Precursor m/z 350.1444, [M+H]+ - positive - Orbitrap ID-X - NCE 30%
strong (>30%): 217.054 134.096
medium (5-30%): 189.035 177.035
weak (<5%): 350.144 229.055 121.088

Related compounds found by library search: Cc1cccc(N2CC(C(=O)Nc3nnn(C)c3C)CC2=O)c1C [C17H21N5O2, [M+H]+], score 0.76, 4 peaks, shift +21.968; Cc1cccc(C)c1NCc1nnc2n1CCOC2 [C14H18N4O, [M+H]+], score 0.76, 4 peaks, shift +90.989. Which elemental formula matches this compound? C19H19N5S. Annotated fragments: 229.055 C11H9N4S+; 217.054 C10H9N4S+; 189.035 C9H7N3S+; 177.035 C8H7N3S+; 134.096 C9H12N+. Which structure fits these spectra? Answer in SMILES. Cc1ccc(NCc2nnc(SCC#N)n2-c2ccccc2)c(C)c1.
